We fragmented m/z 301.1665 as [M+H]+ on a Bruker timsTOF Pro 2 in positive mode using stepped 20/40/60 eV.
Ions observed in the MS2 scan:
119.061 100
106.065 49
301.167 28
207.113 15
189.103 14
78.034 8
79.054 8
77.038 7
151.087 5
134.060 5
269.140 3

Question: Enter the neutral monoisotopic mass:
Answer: 300.1586
Question: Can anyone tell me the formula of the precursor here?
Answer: C16H21N4O2+
Question: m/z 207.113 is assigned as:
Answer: C11H15N2O2+
Question: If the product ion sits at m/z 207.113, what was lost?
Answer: C5H6N2
Question: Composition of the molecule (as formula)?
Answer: C16H20N4O2
Question: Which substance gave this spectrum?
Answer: 4-ethyl-2-[(4R)-2-(1H-imidazol-2-yl)-4-methoxypyrrolidine-1-carbonyl]pyridine
Question: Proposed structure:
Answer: CCc1ccnc(C(=O)N2CC(OC)CC2c2ncc[nH]2)c1
